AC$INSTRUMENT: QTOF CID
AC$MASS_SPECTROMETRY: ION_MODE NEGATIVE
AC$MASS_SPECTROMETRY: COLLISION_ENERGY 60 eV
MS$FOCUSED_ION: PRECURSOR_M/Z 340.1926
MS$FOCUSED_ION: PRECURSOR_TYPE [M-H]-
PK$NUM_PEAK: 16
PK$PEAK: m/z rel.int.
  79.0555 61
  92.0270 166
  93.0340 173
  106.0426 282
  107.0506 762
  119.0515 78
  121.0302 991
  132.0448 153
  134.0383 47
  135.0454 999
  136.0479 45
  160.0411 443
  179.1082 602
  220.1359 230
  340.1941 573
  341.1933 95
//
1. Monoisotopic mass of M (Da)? 341.1991
2. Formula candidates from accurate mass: C21H27NO3 (+2.3 ppm), C11H28FN7O2S (-3.1 ppm), C14H32FN3OS2 (+8.2 ppm); 29 CHNOPSFCl formulas within 10 ppm
3. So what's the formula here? C21H27NO3
4. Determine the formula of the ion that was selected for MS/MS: C21H26NO3-
5. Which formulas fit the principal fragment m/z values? 160.0411 C9H6NO2-, 135.0454 C8H7O2-, 121.0302 C7H5O2-, 107.0506 C7H7O-, 106.0426 C7H6O-
6. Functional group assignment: amide, phenol, benzene ring, morpholine
7. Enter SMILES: O=C(N1CCOC(c2cccc(O)c2)C1)C12CC3CC(CC(C3)C1)C2
